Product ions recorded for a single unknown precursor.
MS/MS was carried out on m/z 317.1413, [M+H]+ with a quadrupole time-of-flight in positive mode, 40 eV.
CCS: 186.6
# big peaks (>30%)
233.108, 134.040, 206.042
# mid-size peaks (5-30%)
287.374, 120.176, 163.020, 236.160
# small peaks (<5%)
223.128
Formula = C16H17FN4O2
Smiles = N#Cc1cc(CN2CCOC(C)C2c2nc(C)no2)ccc1F
